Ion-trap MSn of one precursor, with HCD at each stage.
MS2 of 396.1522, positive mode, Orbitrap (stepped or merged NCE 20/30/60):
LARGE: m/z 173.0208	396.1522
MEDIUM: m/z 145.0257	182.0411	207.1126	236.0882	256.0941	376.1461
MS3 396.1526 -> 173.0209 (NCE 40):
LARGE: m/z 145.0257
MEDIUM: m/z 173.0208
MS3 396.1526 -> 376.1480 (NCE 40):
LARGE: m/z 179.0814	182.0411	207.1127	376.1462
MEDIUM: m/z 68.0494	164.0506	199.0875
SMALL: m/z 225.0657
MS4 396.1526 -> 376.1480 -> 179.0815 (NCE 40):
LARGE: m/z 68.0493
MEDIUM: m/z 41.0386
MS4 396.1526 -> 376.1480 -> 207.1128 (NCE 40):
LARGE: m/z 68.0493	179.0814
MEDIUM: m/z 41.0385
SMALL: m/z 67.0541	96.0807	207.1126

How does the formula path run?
C19H21F3N3O3+ -(C11H17N3O2)-> C8H4F3O+
C19H21F3N3O3+ -(FH)-> C19H20F2N3O3+ -(C10H9F2NO)-> C9H11N2O2+
C19H21F3N3O3+ -(FH)-> C19H20F2N3O3+ -(C8H5F2NO)-> C11H15N2O2+
Question: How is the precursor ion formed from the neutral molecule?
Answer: [M+H]+
Question: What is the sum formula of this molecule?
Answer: C19H20F3N3O3
Question: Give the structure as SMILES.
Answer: O=C(c1ccccc1C(F)(F)F)N1CCC(N2CC(=O)N(C3CC3)C2=O)CC1
